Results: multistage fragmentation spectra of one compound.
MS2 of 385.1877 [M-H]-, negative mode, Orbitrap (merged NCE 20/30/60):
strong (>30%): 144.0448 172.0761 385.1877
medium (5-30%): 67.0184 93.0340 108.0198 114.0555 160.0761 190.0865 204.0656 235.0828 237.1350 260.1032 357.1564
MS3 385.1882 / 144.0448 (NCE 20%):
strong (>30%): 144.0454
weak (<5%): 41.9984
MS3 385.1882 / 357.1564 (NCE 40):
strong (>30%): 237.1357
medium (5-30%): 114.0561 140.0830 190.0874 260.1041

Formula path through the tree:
C20H25N4O4-, minus C11H19N3O3 gives C9H6NO-
C20H25N4O4-, minus C2H4 gives C18H21N4O4-
1. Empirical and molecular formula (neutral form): C20H26N4O4
2. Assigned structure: CCOc1ccccc1C(=O)N1CCCC1C(=O)Nc1cnn(CCOC)c1
